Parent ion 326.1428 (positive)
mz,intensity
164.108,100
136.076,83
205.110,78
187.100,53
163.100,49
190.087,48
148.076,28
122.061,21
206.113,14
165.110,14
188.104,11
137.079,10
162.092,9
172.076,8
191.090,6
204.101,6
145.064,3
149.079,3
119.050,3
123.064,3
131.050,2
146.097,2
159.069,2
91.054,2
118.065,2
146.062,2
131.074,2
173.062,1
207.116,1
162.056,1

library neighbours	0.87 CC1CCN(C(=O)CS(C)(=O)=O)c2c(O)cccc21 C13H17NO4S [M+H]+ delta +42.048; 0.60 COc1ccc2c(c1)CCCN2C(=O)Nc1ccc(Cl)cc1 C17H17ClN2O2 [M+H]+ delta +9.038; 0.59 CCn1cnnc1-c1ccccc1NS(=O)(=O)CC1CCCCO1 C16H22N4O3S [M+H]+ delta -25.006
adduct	[M+H]+
candidate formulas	C16H23NO4S (+2.3 ppm), C15H26Cl2FNO (-6.2 ppm), C13H27NO4S2 (-8.1 ppm); 38 CHNOPSFCl formulas within 10 ppm
formula	C16H23NO4S
precursor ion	C16H24NO4S+
smiles	CC(C)CS(=O)(=O)CC(=O)N1CCC(C)c2cccc(O)c21
instrument	Bruker timsTOF Pro 2
collision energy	40 eV
ccs	172.6
